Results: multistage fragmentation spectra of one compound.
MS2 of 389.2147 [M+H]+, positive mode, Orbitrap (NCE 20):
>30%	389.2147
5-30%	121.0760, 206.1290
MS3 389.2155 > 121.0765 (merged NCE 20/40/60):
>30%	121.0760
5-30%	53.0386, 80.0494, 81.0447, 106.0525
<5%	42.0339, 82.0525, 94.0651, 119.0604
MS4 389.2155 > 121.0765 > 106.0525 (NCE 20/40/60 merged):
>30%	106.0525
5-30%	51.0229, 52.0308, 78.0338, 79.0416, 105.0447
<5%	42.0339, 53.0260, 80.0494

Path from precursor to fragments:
C21H27F2N4O+ -(C14H18F2N2O)-> C7H9N2+ -(CH3)-> C6H6N2+
- What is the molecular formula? C21H26F2N4O
- What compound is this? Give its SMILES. c1(F)cccc(F)c1CCCN1CC(NC(=O)C2CC2)C(c2nccn2C)C1
